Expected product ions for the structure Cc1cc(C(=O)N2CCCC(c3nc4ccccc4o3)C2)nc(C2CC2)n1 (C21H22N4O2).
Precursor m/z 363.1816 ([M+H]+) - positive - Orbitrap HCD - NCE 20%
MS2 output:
94.0650 6 C6H8N+
178.0975 7 C9H12N3O+
186.0913 37 C12H12NO+
270.1242 4
363.1814 100 C21H23N4O2+
